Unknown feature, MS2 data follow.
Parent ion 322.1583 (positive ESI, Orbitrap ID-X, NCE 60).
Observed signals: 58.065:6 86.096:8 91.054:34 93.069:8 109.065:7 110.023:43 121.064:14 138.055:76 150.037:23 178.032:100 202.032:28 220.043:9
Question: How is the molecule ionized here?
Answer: [M+H]+
Question: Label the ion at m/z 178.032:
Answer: C9H8NOS+
Question: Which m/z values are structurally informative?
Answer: 58.065 = dimethyliminium
Question: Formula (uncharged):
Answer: C16H23N3O2S
Question: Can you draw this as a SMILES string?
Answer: Cc1ccc2c(c1)NC(=O)C(CC(=O)NCCCN(C)C)S2
